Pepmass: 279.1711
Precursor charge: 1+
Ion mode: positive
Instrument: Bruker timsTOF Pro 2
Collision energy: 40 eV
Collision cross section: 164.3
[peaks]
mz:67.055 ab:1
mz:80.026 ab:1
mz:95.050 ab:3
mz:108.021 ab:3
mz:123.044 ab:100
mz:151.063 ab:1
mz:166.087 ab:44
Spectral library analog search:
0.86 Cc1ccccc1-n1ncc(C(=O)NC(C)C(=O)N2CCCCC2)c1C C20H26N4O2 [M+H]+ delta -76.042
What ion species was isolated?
[M+H]+
Determine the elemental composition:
C15H22N2O3
Note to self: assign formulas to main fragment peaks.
166.087 C9H12NO2+; 123.044 C7H7O2+
Neutral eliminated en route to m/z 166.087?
C6H11NO
Suggested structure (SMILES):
CCc1occc1C(=O)N1CCNC(=O)C1CC(C)C
